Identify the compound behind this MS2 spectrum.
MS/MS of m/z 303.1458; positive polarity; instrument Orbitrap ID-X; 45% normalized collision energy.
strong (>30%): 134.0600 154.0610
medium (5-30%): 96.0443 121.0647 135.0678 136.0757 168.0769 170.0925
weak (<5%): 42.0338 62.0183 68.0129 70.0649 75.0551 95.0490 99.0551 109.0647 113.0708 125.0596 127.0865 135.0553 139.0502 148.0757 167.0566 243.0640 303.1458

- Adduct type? [M+H]+
- Based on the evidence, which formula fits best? C15H18N4O3
- Give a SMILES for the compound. CCN(N=Cc1ccc(OC)cc1)c1cc(=O)n(C)c(=O)[nH]1
